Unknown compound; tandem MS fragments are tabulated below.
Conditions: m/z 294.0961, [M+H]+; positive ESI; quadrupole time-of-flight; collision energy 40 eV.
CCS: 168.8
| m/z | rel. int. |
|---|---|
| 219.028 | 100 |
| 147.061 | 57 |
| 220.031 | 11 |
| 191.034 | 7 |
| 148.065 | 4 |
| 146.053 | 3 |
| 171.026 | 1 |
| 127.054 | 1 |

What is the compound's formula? C15H16FNO2S. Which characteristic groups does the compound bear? amide; alcohol; benzene ring; thiophene; aryl fluoride. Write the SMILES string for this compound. Cc1cc(C(=O)N(C)CCO)sc1-c1ccc(F)cc1. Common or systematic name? 5-(4-fluorophenyl)-N-(2-hydroxyethyl)-N,4-dimethylthiophene-2-carboxamide.
